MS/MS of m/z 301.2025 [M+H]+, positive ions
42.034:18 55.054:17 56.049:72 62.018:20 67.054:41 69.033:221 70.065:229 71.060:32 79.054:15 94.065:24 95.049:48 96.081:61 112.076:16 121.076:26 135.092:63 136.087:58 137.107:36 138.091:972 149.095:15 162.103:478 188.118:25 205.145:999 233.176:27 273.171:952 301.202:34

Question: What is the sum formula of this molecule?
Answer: C17H24N4O
Question: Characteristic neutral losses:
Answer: C2H4 (ethylene) to 273.171
Question: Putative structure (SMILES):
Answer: Cc1nc(C2CCC2)cc(N2CCN(C(=O)C3CC3)CC2)n1
Question: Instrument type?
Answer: Orbitrap ID-X
Question: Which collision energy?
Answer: 60% (normalized)
